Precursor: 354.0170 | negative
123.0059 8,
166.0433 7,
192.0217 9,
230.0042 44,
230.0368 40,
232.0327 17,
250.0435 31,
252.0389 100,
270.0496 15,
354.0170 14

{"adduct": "[M-H]-", "neutral_mass": "355.0257", "candidate_formulas": "C9H20ClFNO4PS2 (-0.3 ppm), C12H10F5N3S2 (+1.8 ppm), C10H7F2N9S2 (+2.5 ppm), C13H13ClF3NO3S (-3.9 ppm), C15H11ClFNO6 (-4.6 ppm); 68 CHNOPSFCl formulas within 5 ppm", "formula": "C13H13ClF3NO3S", "fragments": "252.0389 C13H9ClF2N-; 250.0435 C13H10ClFNO-; 230.0042 C9H9ClNO2S-", "groups": "amide; sulfone; benzene ring; trifluoromethyl; aryl chloride", "smiles": "CN(C(=O)CCC(F)(F)F)C1CS(=O)(=O)c2ccc(Cl)cc21", "instrument": "Orbitrap ID-X", "collision_energy": "20% (normalized)"}
